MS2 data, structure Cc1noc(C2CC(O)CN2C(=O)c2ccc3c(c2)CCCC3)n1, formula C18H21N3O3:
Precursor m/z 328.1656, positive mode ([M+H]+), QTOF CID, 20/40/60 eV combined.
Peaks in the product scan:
91.055 22
115.055 3
116.063 8
129.071 5
131.086 14
159.081 100
328.165 2
